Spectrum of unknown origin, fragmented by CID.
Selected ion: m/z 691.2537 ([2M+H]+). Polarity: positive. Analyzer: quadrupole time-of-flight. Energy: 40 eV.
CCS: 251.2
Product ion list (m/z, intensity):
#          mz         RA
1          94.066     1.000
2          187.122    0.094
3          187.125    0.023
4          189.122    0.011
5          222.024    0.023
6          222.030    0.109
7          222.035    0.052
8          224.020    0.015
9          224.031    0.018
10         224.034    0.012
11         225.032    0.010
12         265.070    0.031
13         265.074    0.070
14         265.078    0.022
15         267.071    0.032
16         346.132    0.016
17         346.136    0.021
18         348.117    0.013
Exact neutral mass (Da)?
345.1244
Composition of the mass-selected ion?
C36H41Cl2N6O4+
Formula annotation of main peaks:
265.074 C13H14ClN2O2+, 187.122 C12H15N2+, 94.066 C6H8N+
What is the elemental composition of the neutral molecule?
C18H20ClN3O2
Calc. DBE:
10
Can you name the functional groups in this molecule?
amide, lactam, benzene ring, aryl chloride
SMILES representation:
CN(Cc1cccn1C)C(=O)c1cc(N2CCCC2=O)ccc1Cl
Name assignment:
2-chloro-N-methyl-N-[(1-methyl-1H-pyrrol-2-yl)methyl]-5-(2-oxopyrrolidin-1-yl)benzamide
